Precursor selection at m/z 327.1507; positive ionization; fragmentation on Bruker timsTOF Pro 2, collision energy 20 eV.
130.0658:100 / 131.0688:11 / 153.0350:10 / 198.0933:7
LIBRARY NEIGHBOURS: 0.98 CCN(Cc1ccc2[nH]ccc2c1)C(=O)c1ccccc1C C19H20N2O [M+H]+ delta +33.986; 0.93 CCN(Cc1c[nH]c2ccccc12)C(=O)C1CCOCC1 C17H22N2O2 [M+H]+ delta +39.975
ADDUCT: [M+H]+
CANDIDATE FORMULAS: C21H23ClO (-1.0 ppm), C13H27ClN2O3S (+1.0 ppm), C19H19FN2O2 (+1.1 ppm), C9H17F3N8O2 (+2.4 ppm), C17H24FO3P (-3.9 ppm); 42 CHNOPSFCl formulas within 10 ppm
FORMULA: C19H19FN2O2
SMILES: c1(F)ccc(OC)c(C(=O)N(CC)Cc2ccc3[nH]ccc3c2)c1
